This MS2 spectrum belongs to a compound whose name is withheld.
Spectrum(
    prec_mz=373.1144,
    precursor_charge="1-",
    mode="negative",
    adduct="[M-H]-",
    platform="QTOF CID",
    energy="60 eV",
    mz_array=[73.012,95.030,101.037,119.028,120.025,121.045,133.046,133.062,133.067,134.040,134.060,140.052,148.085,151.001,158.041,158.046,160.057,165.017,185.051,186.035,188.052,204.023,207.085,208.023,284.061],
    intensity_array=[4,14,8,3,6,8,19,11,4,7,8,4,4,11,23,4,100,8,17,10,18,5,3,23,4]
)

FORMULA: C18H19FN4O2S
SMILES: CCc1nn(C)cc1NC(=O)Cn1c(-c2ccc(F)cc2)c(C)sc1=O
